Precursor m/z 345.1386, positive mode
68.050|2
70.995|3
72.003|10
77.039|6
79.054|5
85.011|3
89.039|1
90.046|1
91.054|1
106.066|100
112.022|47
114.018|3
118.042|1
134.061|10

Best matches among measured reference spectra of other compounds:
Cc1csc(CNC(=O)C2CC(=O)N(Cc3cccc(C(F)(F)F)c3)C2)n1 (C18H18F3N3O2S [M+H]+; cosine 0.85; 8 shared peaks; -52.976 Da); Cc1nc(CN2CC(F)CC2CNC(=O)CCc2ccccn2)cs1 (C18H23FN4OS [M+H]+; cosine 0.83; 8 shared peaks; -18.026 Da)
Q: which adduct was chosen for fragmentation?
[M+H]+
Predicted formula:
C17H20N4O2S
Which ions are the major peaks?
134.061 C8H8NO+, 112.022 C5H6NS+, 106.066 C7H8N+, 79.054 C6H7+, 77.039 C6H5+
Translate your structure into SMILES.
Cc1csc(CNC(=O)N(Cc2ccc(C(N)=O)cc2)C2CC2)n1
Instrument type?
Bruker timsTOF Pro 2
Energy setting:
60 eV
Collision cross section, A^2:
177.2
